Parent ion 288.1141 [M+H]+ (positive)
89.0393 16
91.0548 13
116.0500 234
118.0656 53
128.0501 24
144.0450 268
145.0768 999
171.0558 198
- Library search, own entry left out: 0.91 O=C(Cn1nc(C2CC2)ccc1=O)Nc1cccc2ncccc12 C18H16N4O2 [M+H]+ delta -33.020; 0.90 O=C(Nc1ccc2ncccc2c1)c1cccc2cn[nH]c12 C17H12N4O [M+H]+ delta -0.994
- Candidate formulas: C9H22ClN3O3S (-0.8 ppm), C12H18ClF4N (+1.5 ppm), C18H13N3O (+3.3 ppm), C10H17F4N3S (-3.9 ppm), C11H23Cl2NO3 (+4.6 ppm); 31 CHNOPSFCl formulas within 10 ppm
- What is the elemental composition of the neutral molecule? C18H13N3O
- Formula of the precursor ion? C18H14N3O+
- What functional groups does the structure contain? amide; benzene ring; pyridine; indole
- Proposed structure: O=C(Nc1cnc2ccccc2c1)c1cccc2cc[nH]c12
- Which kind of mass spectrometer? Bruker timsTOF Pro 2
- Energy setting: 40 eV
